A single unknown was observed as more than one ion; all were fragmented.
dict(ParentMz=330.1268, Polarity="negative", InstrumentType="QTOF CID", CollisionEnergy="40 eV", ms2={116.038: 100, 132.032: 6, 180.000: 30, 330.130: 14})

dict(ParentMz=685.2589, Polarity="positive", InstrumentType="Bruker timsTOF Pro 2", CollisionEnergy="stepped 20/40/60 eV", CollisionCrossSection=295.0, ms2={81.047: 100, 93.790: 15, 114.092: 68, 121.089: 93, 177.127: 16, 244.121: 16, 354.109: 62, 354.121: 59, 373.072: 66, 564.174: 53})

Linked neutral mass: 331.1341 from 330.1268 as [M-H]-; 331.1348 from 685.2589 as [2M+Na]+
So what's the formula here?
C17H21N3O2S
Peak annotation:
from the [M-H]- precursor, 180.000 C7H4N2O2S-, 116.038 C7H4N2-
Elucidated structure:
C(#N)c1cc(S(=O)(=O)N2CCCC3(CC=CCC3)C2)cnc1C
